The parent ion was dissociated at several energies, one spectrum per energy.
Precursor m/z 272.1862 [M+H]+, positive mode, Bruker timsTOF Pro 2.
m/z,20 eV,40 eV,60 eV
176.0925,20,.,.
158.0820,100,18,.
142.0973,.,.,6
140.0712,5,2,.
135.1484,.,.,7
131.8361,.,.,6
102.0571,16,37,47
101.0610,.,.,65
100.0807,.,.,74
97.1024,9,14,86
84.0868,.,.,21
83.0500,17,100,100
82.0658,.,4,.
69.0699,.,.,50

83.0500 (C5H7O+) becomes the base peak at high energy, while 158.0820 (C7H12NO3+) holds that role at low energy.
{"fragments": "176.0925 C7H14NO4+; 158.0820 C7H12NO3+; 102.0571 C4H8NO2+; 101.0610 C5H9O2+; 97.1024 C7H13+; 83.0500 C5H7O+; 69.0699 C5H9+", "formula": "C14H25NO4", "name": "2-methyl-3-{2-[(4-methylcyclohexyl)oxy]acetamido}butanoic acid", "smiles": "CC1CCC(OCC(=O)NC(C)C(C)C(=O)O)CC1"}
